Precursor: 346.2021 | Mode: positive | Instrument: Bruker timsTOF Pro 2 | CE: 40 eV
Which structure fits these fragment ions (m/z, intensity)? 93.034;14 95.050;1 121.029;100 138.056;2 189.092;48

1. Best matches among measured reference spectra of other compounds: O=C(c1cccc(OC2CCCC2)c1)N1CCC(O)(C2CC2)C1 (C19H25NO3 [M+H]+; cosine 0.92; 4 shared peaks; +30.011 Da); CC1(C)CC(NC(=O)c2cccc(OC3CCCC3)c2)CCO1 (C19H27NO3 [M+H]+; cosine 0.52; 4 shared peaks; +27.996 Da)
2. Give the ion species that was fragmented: [M+H]+
3. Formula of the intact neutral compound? C20H27NO4
4. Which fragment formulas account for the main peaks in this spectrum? 189.092 C12H13O2+, 121.029 C7H5O2+, 93.034 C6H5O+
5. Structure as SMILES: O=C(NC1CC(O)C12CCOCC2)c1cccc(OC2CCCC2)c1
